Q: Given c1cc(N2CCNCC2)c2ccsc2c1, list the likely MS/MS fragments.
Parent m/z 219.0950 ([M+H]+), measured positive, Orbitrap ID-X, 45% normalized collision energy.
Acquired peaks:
MAJOR, 30-100%	174.0373	176.0529
MODERATE, 5-30%	44.0494	56.0494	130.0651	132.0807	143.0729	147.0262	148.0214	149.0292	173.0296	219.0953
